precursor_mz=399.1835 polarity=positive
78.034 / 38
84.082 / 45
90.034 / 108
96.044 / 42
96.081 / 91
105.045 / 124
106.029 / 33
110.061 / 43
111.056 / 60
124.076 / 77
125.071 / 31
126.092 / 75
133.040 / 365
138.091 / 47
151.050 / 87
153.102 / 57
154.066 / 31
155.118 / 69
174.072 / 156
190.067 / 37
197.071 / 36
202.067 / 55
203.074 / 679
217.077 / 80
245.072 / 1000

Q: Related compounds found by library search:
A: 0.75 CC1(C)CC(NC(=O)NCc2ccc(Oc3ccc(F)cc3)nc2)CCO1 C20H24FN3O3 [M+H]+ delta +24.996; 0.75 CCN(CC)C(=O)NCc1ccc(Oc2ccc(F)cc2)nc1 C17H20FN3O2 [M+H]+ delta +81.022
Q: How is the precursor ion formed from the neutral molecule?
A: [M+H]+
Q: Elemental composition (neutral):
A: C21H23FN4O3
Q: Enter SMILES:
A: CN1CC2C(CCCN2C(=O)NCc2ccnc(Oc3ccc(F)cc3)c2)C1=O
Q: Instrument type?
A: Bruker timsTOF Pro 2
Q: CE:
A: 60 eV
Q: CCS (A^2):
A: 195.6
